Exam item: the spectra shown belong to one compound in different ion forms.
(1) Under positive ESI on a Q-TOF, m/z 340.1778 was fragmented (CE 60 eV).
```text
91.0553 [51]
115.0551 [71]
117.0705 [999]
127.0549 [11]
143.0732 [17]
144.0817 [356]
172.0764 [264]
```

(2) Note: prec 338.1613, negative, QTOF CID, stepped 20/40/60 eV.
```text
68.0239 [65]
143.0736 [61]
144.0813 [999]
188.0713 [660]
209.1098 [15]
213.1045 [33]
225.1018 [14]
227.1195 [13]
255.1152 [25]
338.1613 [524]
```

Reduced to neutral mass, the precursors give 339.1705 from 340.1778 as [M+H]+; 339.1686 from 338.1613 as [M-H]-.
FORMULA	C18H21N5O2
FRAGMENTS	from the [M+H]+ precursor, 172.0764 C11H10NO+; 144.0817 C10H10N+; 115.0551 C9H7+
SMILES	Cc1ccc2[nH]c(C(=O)N3CCOC(Cn4ccnn4)C3)cc2c1C
